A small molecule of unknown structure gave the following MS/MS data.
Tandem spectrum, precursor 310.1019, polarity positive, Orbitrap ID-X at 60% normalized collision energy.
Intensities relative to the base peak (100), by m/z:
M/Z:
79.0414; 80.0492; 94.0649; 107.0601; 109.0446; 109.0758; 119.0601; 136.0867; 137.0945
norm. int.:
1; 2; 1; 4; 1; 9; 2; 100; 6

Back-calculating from [M+H]+, 310.1019 - 1.0073 yields a neutral mass of 309.0946 Da.
Formula: C14H16FN3O2S, -0.3 ppm, RDBE 8 (one of 25 candidates at 5 ppm).
Identify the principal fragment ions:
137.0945 C7H11N3+, loss of C7H6FO2S
136.0867 C7H10N3+, loss of C7H7FO2S
109.0758 C6H9N2+, loss of C8H8FNO2S
107.0601 C6H7N2+, loss of C8H10FNO2S
Matched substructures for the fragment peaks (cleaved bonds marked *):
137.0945 *Nc1c2c(nn1C)CCC2
136.0867 *Nc1c2c(nn1C)CCC2
109.0758 *c1c2c(nn1*)CCC2
107.0601 *c1c2c(nn1*)CCC2
ID: Cc1ccc(S(=O)(=O)Nc2c3c(nn2C)CCC3)c(F)c1  FORMULA: C14H16FN3O2S
